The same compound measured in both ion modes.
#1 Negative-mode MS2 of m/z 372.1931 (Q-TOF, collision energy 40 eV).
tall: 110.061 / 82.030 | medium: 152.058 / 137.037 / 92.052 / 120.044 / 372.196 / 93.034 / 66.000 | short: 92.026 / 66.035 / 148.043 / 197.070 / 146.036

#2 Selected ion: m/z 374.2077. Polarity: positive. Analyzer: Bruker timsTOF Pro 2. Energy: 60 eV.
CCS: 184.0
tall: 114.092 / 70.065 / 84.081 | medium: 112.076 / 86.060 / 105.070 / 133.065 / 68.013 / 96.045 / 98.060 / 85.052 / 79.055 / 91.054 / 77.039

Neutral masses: 373.2004 from 372.1931 as [M-H]-; 373.2004 from 374.2077 as [M+H]+.
- Chemical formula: C20H27N3O4
- What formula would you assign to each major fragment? from the [M-H]- precursor, 152.058 C7H8N2O2-; 137.037 C6H5N2O2-; 110.061 C6H8NO-; 92.052 C6H6N-; 82.030 C4H4NO-
- Molecular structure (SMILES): CCc1noc(C)c1C(=O)NCc1cccc(OCCN2CCOCC2)c1
